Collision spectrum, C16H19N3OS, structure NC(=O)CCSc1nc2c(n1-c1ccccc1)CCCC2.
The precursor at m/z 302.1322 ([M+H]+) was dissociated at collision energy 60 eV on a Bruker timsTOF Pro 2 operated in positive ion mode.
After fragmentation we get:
Tall (above 30% of base peak): [77.039 [C6H5+],107.060,130.066,144.081,170.083 [C11H10N2+],197.108 [C13H13N2+],203.065 [C11H11N2S+],231.095 [C13H15N2S+]]
CCS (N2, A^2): 166.4
